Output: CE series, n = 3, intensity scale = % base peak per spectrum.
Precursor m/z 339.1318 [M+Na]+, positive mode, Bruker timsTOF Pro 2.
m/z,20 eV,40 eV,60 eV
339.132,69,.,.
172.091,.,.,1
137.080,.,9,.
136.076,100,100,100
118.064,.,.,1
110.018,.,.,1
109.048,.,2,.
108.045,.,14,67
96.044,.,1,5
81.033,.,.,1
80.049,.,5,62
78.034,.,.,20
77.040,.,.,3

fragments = 136.076 C8H10NO+; 108.045 C6H6NO+; 80.049 C5H6N+; 78.034 C5H4N+
formula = C17H20N2O4
smiles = C1CCCc2onc(C(=O)OCCCn3ccccc3=O)c2C1
